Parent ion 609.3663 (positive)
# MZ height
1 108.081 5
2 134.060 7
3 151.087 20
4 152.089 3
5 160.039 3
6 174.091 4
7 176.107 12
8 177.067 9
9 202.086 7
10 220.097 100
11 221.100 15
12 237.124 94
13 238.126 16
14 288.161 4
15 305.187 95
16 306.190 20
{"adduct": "[2M+H]+", "neutral_mass": "304.1787", "formula": "C17H24N2O3", "fragments": "305.187 C17H25N2O3+; 237.124 C12H17N2O3+; 220.097 C12H14NO3+; 176.107 C11H14NO+; 151.087 C8H11N2O+", "rdbe": "7", "smiles": "CCC(OC1CCCC1)C(=O)Nc1cc(C(N)=O)ccc1C", "name": "3-[2-(cyclopentyloxy)butanamido]-4-methylbenzamide", "instrument": "Bruker timsTOF Pro 2", "collision_energy": "stepped 20/40/60 eV", "ccs": "259.6"}
